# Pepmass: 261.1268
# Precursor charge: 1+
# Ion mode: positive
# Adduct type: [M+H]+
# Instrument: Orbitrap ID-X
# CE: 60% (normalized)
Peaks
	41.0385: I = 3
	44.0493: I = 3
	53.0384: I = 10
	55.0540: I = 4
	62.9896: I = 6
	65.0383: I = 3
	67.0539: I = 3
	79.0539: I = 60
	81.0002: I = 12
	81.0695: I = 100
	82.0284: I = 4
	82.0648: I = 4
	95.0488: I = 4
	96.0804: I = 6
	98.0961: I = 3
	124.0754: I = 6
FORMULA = C11H20N2O3S
SMILES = CS(=O)(=O)CC1CCCN(C(=O)NC2CC2)C1
